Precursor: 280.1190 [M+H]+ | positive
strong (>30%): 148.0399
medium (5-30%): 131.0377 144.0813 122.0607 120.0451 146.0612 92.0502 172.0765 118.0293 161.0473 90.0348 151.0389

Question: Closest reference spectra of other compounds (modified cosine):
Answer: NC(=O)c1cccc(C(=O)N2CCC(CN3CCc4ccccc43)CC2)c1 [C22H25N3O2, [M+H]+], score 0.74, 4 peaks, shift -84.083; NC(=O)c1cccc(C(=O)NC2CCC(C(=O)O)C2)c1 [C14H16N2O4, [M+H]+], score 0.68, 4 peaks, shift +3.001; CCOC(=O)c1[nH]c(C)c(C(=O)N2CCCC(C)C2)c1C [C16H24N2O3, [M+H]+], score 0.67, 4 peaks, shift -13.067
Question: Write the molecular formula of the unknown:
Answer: C14H17NO5
Question: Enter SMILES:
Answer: COC1CC(C(=O)Nc2cccc(OCC(=O)O)c2)C1
Question: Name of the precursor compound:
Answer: 2-[3-(3-methoxycyclobutaneamido)phenoxy]acetic acid
Question: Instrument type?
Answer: Bruker timsTOF Pro 2
Question: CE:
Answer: 40 eV
Question: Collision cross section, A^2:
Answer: 166.6
